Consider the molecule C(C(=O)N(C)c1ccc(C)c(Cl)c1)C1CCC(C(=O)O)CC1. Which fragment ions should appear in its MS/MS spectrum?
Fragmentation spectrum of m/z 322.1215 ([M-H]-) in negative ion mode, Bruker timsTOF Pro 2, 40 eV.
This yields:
m/z: 154.042, 322.122, 167.070, 95.050, 123.081, 125.061
I(rel): 100, 69, 61, 14, 13, 3
ann: C8H9ClN-, C17H21ClNO3-, C9H11O3-, C6H7O-, C8H11O-, C7H9O2-
Collision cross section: 175.1
